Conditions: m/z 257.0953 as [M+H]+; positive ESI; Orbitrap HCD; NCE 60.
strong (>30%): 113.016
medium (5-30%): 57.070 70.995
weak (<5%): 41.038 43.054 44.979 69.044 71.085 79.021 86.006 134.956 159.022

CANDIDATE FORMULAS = C9H18F2N2S2 (+0.3 ppm), C11H16N2O3S (-0.5 ppm), C12H9FN6 (+2.9 ppm), C19H12O (-3.1 ppm), C11H14ClFN4 (-4.2 ppm); 12 CHNOPSFCl formulas within 5 ppm
FORMULA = C11H16N2O3S
FRAGMENTS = 113.016 C4H5N2S+, 57.070 C4H9+
SMILES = CC(C)(C)CC(=O)Nc1nc(CC(=O)O)cs1
